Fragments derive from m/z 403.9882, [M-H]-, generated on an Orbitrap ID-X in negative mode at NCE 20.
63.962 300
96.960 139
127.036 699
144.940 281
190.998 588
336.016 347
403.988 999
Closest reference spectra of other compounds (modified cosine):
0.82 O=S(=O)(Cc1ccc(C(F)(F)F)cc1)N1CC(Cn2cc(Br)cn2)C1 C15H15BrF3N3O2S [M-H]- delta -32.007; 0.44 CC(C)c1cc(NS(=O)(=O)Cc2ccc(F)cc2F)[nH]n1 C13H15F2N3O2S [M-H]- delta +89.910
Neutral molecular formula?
C14H14BrF2N3O2S
Write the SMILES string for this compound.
O=S(=O)(Cc1cc(F)ccc1F)N1CC(Cn2cc(Br)cn2)C1
